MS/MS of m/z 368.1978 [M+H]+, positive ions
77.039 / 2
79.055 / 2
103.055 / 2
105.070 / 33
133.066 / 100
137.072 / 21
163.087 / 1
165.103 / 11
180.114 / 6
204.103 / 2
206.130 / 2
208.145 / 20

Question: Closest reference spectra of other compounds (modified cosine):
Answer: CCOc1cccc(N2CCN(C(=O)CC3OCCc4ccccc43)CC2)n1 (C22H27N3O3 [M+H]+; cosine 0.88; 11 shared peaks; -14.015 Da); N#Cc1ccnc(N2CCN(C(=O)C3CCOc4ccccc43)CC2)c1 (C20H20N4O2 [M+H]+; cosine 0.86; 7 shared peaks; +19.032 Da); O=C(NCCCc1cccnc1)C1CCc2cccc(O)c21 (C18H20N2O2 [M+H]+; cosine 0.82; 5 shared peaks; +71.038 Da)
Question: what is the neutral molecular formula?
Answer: C21H25N3O3
Question: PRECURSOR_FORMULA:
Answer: C21H26N3O3+
Question: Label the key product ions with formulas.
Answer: 208.145 C11H18N3O+; 165.103 C9H13N2O+; 137.072 C7H9N2O+; 133.066 C9H9O+; 105.070 C8H9+
Question: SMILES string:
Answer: O(CC)c1cccc(N2CCN(C(=O)C3CCOc4ccccc43)CC2)n1
Question: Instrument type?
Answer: Bruker timsTOF Pro 2
Question: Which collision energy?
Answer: 40 eV
Question: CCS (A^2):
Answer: 184.8
